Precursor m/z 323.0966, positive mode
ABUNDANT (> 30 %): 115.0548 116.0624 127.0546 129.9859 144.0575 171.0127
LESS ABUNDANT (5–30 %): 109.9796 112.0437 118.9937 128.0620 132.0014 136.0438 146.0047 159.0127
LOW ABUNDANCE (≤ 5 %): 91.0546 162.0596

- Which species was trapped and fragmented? [M+H]+
- Which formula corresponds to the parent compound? C16H16ClFN2O2
- Formula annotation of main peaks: 171.0127 C7H5ClFN2+; 129.9859 C5H2ClFN+; 116.0624 C9H8+
- What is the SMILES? COc1cccc(C2CC(O)CN2c2ncc(Cl)cc2F)c1
- Identify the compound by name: 1-(5-chloro-3-fluoropyridin-2-yl)-5-(3-methoxyphenyl)pyrrolidin-3-ol
- Instrument: Bruker timsTOF Pro 2
- Collision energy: 60 eV
